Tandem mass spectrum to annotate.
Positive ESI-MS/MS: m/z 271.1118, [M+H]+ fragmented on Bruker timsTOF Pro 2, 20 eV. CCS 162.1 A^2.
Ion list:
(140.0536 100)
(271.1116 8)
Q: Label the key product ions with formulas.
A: 140.0536 C7H10NS+
Q: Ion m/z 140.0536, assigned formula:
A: C7H10NS+
Q: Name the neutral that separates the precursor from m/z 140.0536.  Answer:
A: C5H9NO3
Q: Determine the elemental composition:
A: C12H18N2O3S
Q: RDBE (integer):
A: 5
Q: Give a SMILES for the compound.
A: O=C(NC(C)(C)c1nc(C)cs1)C1COCCO1
